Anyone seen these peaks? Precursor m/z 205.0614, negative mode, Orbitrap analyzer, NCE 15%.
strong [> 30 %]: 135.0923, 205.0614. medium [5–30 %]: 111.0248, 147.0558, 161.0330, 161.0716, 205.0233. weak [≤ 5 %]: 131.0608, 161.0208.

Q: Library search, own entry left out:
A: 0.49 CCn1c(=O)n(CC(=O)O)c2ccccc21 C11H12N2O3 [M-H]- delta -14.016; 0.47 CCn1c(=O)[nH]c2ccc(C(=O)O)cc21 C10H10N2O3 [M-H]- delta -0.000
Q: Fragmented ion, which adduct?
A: [M-H]-
Q: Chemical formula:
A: C10H10N2O3
Q: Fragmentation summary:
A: 161.0716 C9H9N2O-; 147.0558 C8H7N2O-
Q: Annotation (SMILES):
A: C(C(=O)O)n1c(=O)n(C)c2ccccc21
